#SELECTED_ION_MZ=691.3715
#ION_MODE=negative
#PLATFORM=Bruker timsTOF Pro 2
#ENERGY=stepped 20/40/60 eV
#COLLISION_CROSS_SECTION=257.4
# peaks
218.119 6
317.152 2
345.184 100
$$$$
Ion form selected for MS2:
[2M-H]-
Ion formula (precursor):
C38H51N4O8-
Fragment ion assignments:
345.184 C19H25N2O4-; 218.119 C13H16NO2-
Which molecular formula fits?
C19H26N2O4
Functional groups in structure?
carboxylic acid; amide; tertiary amine; benzene ring; morpholine
Predicted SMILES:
CN(CC(=O)O)CC1CN(C(=O)C2(c3ccccc3)CCC2)CCO1
Compound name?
2-[methyl({[4-(1-phenylcyclobutanecarbonyl)morpholin-2-yl]methyl})amino]acetic acid
